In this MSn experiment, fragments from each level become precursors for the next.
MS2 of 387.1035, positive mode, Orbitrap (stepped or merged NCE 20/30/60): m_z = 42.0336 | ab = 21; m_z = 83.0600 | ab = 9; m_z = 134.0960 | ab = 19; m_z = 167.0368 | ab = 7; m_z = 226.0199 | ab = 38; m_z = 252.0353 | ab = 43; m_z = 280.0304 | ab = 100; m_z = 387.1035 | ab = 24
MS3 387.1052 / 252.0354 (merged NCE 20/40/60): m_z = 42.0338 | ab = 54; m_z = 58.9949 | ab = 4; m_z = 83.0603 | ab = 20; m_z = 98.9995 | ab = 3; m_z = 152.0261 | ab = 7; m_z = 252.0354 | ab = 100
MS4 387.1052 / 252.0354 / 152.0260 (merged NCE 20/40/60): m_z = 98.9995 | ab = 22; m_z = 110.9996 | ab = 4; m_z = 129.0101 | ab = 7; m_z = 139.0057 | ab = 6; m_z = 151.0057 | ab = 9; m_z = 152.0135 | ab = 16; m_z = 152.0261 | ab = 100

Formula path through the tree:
C19H20ClN4OS+, minus C8H9NO gives C11H11ClN3S+
ADDUCT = [M+H]+
FORMULA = C19H19ClN4OS
SMILES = Cc1ccc(NC(=O)C(C)Sc2nnc(C)n2-c2cccc(Cl)c2)cc1
